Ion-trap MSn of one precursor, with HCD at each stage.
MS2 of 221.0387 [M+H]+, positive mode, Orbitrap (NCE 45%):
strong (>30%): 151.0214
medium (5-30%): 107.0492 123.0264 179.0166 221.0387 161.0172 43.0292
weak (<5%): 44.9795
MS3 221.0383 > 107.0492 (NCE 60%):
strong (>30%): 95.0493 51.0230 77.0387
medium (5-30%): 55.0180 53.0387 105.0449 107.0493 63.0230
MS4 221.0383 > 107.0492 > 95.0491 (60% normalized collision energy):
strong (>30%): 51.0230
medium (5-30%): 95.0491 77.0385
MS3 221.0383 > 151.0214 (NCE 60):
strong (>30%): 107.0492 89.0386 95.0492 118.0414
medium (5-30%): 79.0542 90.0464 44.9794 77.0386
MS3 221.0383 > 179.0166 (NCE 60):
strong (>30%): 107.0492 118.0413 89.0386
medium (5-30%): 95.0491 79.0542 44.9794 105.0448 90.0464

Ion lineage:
C10H9N2O2S+ -(C2H2N2O)-> C8H7OS+
C10H9N2O2S+ -(CH2N2)-> C9H7O2S+
Formula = C10H8N2O2S
Smiles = c1cc(C=C2SC(N)=NC2=O)ccc1O
